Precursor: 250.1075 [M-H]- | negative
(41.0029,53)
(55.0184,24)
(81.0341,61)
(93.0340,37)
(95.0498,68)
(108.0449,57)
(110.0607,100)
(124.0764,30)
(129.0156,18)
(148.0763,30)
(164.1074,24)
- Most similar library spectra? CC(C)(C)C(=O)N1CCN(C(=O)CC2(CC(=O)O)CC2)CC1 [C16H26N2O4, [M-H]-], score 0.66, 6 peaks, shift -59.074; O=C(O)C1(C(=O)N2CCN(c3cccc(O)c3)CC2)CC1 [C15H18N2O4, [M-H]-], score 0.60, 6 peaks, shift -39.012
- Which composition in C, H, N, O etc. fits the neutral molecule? C13H17NO4
- Parent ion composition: C13H16NO4-
- Write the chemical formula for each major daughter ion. 110.0607 C6H8NO-, 95.0498 C6H7O-, 81.0341 C5H5O-
- 2D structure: Cc1cc(C)c(C(=O)N2CCCCC2C(=O)O)o1
- Which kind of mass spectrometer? Orbitrap ID-X
- Which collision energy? NCE 60%
